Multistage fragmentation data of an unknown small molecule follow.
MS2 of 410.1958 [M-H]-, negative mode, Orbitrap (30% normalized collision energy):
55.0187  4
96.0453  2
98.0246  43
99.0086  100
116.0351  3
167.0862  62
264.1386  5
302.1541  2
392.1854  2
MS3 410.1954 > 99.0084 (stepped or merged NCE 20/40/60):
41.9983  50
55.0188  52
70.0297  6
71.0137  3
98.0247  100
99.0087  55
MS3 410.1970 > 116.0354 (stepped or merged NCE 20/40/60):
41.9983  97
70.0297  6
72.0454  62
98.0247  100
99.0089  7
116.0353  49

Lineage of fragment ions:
C24H28NO5- -(C20H25NO2)-> C4H3O3-
C24H28NO5- -(C20H22O2)-> C4H6NO3-
Q: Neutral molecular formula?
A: C24H29NO5
Q: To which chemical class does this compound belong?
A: Benzenoids > Benzene and substituted derivatives > Biphenyls and derivatives
Q: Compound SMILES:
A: CCOC(=O)C(C)CC(Cc1ccc(-c2ccccc2)cc1)NC(=O)CCC(=O)O
Q: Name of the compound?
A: Sacubitril
